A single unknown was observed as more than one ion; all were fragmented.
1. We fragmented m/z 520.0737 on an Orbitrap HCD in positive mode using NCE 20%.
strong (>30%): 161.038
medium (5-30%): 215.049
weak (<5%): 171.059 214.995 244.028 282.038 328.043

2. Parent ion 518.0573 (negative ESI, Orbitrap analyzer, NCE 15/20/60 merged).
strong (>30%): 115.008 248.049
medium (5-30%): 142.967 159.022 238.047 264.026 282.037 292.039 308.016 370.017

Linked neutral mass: 519.0664 from 520.0737 as [M+H]+; 519.0646 from 518.0573 as [M-H]-
Formula: C16H21N7O7S3
Fragments: from the [M-H]- precursor, 370.017 C13H12N3O6S2-, 159.022 C5H7N2O2S-, 115.008 C2H3N4S-
Class: Beta lactams
Smiles: COC1(NC(=O)CSCC(N)C(=O)O)C(=O)N2C(C(=O)O)=C(CSc3nnnn3C)CSC21
Name: Cefminox
